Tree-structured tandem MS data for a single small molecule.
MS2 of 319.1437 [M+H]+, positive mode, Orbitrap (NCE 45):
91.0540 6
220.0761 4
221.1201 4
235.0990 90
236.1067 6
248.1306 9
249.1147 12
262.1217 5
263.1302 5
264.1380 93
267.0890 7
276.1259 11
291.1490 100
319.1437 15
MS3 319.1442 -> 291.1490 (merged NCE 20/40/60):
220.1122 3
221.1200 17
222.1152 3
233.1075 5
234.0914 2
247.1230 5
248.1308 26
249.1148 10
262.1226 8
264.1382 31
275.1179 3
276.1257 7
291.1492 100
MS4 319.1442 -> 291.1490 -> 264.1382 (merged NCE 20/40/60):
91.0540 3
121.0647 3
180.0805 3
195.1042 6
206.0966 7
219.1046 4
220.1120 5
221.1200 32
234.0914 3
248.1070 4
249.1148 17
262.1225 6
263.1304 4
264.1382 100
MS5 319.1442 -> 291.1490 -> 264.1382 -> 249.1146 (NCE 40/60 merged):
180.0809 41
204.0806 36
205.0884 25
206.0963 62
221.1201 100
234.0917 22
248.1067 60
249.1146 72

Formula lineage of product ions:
C20H19N2O2+ -(CO)-> C19H19N2O+ -(CHN)-> C18H18NO+ -(CH3)-> C17H15NO+
Q: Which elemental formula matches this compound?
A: C20H18N2O2
Q: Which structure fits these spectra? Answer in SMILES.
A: COc1cccc(-c2cc(C(=O)NC3CC3)c3ccccc3n2)c1
